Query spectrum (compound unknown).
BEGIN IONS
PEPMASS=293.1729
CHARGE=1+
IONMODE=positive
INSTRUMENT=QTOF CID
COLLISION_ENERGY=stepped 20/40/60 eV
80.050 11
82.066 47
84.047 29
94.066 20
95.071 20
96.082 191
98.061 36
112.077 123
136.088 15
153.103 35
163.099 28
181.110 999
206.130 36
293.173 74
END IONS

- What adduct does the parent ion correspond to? [M+H]+
- What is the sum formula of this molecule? C13H20N6O2
- Structure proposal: OC1(Cn2ccnn2)CCN(Cc2noc(CCC)n2)C1
